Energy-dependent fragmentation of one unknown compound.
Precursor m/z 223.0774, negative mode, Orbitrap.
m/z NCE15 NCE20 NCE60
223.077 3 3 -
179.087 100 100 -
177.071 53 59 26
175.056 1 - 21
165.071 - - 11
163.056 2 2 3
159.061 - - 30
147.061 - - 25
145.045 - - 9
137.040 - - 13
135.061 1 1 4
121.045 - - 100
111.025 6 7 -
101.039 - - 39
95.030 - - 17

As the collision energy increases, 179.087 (C11H12FO-) gives way to 121.045 (C8H6F-) as the dominant ion.
adduct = [M-H]-
fragments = 179.087 C11H12FO-; 177.071 C11H10FO-; 175.056 C11H8FO-; 165.071 C10H10FO-; 159.061 C11H8F-; 147.061 C10H8F-; 121.045 C8H6F-; 101.039 C8H5-
formula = C12H13FO3
smiles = O=C(O)C1(c2cccc(F)c2)CCOCC1
